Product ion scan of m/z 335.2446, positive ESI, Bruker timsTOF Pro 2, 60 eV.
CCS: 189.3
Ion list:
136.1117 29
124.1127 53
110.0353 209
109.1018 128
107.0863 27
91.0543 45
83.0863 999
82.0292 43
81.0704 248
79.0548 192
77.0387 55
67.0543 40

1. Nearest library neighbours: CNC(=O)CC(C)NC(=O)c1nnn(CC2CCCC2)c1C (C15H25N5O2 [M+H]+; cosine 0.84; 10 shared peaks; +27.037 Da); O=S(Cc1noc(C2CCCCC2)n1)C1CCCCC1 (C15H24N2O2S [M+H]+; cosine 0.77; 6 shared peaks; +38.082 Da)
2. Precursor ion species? [M+H]+
3. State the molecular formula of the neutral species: C18H30N4O2
4. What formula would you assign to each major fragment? 124.1127 C8H14N+, 110.0353 C4H4N3O+, 109.1018 C8H13+, 91.0543 C7H7+, 83.0863 C6H11+, 81.0704 C6H9+, 79.0548 C6H7+, 67.0543 C5H7+
5. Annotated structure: Cc1c(C(=O)NC(C2CC2)C(C)(C)CO)nnn1CC1CCCC1
